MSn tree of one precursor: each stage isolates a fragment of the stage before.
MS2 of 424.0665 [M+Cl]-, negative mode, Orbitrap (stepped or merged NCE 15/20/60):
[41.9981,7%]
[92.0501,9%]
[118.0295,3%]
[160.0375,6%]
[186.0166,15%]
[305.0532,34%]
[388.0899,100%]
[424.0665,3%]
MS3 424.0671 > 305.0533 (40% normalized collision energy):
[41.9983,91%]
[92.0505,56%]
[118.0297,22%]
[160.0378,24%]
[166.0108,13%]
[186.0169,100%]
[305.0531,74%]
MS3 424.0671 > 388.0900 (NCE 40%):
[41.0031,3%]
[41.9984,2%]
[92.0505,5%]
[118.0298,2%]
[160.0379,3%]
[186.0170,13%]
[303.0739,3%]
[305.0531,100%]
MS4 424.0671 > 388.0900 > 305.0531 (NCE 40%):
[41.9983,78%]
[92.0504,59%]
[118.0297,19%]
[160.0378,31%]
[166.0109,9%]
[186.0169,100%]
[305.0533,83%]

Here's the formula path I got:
C19H14ClF3N3O3- -(ClH)-> C19H13F3N3O3-
Q: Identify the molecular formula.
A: C19H14F3N3O3
Q: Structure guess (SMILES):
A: Cc1cc(C(=O)Nc2cccc(C(=O)Nc3cccc(C(F)(F)F)c3)c2)on1
